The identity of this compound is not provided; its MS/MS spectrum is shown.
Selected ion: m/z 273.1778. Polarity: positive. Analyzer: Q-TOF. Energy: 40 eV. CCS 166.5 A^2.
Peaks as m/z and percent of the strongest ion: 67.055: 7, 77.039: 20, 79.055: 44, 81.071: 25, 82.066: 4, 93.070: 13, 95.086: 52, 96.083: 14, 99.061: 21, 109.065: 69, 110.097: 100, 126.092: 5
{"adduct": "[M+H]+", "neutral_mass": "272.1700", "fragments": "110.097 C7H12N+, 109.065 C7H9O+, 95.086 C7H11+", "formula": "C14H22F2N2O", "rdbe": "4", "smiles": "CC1(CNC(=O)C2NCC23CCCC3)CC(F)(F)C1"}
